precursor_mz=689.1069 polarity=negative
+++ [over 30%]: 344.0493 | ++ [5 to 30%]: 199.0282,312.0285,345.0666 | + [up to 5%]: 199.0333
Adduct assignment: [2M-H]-. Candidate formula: C11H15N5O4S2. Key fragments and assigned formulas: 344.0493 C11H14N5O4S2-. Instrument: Bruker timsTOF Pro 2. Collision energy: stepped 20/40/60 eV.
